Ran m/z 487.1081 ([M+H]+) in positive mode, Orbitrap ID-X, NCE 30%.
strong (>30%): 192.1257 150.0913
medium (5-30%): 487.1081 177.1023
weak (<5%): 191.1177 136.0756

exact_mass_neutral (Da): 486.1007. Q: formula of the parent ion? C20H22F3N4O3S2+. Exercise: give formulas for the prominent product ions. 192.1257 C11H16N2O+; 191.1177 C11H15N2O+; 177.1023 C10H13N2O+; 150.0913 C9H12NO+. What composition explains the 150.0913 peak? C9H12NO+. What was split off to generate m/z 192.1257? C9H6F3N2O2S2. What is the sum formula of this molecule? C20H21F3N4O3S2. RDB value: 11. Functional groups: methoxy; aniline nitrogen; sulfonamide; benzene ring; piperazine; thiophene; pyrazole. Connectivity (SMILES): COc1cccc(N2CCN(S(=O)(=O)c3cc(-c4cc(C(F)(F)F)[nH]n4)sc3C)CC2)c1. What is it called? 1-(3-METHOXYPHENYL)-4-({2-METHYL-5-[5-(TRIFLUOROMETHYL)-1H-PYRAZOL-3-YL]THIOPHEN-3-YL}SULFONYL)PIPERAZINE.
